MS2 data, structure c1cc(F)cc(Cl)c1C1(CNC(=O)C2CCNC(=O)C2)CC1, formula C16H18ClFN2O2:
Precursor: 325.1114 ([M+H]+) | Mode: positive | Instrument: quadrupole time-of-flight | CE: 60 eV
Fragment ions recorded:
INTENSE (over 30%):
120.037	133.046	143.007	146.053	147.061	148.068
MODERATE (5 to 30%):
98.060	99.022	107.029	115.055	119.029	126.056	127.055	128.061	135.000	155.006
FAINT (up to 5%):
108.037	135.048
CCS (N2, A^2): 171.9
